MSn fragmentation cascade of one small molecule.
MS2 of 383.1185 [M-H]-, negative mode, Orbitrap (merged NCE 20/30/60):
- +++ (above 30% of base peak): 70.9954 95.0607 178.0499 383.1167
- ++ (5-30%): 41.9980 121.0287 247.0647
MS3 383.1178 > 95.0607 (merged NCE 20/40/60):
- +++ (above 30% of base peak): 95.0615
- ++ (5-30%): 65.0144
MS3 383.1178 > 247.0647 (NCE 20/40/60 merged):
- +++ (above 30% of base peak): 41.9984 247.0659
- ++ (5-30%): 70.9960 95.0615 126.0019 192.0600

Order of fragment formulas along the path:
C19H19N4O3S- -(C14H12N2O3S)-> C5H7N2-
C19H19N4O3S- -(C8H8O2)-> C11H11N4OS-
Chemical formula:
C19H20N4O3S
Putative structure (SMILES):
COC(=O)c1ccc(C(=O)NCCc2csc(-n3nc(C)cc3C)n2)cc1
